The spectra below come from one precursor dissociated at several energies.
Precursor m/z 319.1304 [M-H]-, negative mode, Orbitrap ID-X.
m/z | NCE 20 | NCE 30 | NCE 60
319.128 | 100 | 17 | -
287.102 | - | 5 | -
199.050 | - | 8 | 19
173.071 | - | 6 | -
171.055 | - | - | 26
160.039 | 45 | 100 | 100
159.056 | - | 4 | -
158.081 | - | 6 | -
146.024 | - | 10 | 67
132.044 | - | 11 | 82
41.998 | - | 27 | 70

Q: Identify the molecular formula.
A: C16H20N2O5
Q: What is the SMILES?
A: COCCC(C)(O)CNC(=O)CN1C(=O)c2ccccc2C1=O
